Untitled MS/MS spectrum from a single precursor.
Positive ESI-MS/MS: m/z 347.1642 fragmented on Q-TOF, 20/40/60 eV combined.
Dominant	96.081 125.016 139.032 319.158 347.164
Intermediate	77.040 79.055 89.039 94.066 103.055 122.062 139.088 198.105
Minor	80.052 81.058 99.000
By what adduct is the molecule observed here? [M+H]+
Molecular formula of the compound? C18H23ClN4O
In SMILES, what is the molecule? C(C)(C)(CNC(=O)C1CCc2[nH]nnc2C1)Cc1cccc(Cl)c1
Identify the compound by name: N-[3-(3-chlorophenyl)-2,2-dimethylpropyl]-4,5,6,7-tetrahydro-1H-1,2,3-benzotriazole-5-carboxamide
